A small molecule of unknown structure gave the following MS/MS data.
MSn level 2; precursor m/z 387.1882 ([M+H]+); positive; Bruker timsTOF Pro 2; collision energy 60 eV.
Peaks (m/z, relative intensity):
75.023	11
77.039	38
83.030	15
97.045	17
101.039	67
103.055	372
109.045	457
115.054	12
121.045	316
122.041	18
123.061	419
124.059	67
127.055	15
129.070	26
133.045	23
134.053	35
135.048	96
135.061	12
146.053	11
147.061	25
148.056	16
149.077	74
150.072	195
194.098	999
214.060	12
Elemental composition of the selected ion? C22H25F2N2O2+. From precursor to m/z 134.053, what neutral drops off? C13H18FN2O2. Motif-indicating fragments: 109.045 = fluorobenzyl; 77.039 = phenyl. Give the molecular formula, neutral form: C22H24F2N2O2. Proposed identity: 2-(2-fluorophenyl)-N-{[1-(4-fluorophenyl)cyclopropyl]methyl}-2-(morpholin-4-yl)acetamide. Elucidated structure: O=C(NCC1(c2ccc(F)cc2)CC1)C(c1ccccc1F)N1CCOCC1.
